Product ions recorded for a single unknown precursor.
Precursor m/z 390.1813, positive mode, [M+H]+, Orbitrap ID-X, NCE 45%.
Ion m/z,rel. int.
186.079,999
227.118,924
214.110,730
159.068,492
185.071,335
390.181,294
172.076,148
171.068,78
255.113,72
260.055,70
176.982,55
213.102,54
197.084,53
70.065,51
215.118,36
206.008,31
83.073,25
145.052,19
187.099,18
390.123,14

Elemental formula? C23H23N3O3. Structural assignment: CC(=O)c1ccc(NC(=O)COc2cccc3ccc(N4CCCC4)nc23)cc1.
